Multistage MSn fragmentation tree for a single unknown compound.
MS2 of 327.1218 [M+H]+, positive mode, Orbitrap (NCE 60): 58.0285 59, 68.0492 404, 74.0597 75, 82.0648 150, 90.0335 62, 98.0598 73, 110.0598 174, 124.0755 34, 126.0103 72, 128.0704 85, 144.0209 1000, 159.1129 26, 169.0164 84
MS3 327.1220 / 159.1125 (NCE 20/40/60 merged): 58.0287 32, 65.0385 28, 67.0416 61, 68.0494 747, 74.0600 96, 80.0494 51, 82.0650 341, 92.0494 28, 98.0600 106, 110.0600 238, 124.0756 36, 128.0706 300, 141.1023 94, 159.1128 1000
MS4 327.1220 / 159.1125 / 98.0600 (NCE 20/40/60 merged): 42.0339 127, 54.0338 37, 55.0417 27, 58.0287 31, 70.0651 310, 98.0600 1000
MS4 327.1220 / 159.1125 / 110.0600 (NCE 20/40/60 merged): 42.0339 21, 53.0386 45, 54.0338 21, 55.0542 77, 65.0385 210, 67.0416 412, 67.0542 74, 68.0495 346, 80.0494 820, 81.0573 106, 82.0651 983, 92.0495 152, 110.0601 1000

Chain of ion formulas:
C14H20ClN4O3+, minus C7H5ClN2O gives C7H15N2O2+, minus C2H7NO gives C5H8NO+
C14H20ClN4O3+, minus C7H5ClN2O gives C7H15N2O2+, minus CH7NO gives C6H8NO+
Formula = C14H19ClN4O3
Smiles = CNC(=O)CC1CN(C(=O)NCc2ncccc2Cl)CC1O
